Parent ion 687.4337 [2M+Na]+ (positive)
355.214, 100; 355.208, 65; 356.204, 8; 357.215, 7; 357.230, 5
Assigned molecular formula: C18H28N4O2
MS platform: Bruker timsTOF Pro 2
Energy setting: 20 eV
Collision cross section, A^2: 268.8
